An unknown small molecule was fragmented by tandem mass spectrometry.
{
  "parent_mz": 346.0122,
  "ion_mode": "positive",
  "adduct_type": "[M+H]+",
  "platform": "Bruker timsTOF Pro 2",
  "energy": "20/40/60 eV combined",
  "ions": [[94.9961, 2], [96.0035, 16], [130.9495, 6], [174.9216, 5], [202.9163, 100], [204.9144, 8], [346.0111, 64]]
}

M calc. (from [M+H]+): 346.0122 - 1.0073 = 345.0049 Da
The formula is C13H16BrNO3S (+4.3 ppm, RDBE 6).
Diagnostic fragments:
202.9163 C6H4BrOS+, loss of C7H13NO2
174.9216 C5H4BrS+, loss of C8H13NO3
96.0035 C5H4S+, loss of C8H13BrNO3
Annotated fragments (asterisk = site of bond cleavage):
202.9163 *C(=O)c1cc(Br)c(C)s1
174.9216 *c1cc(Br)c(C)s1
96.0035 *c1cc(*)c(C)s1
These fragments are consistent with 6-(4-bromo-5-methylthiophene-2-carbonyl)-2,9-dioxa-6-azaspiro[4.5]decane, C13H16BrNO3S (Cc1sc(C(=O)N2CCOCC23CCOC3)cc1Br).
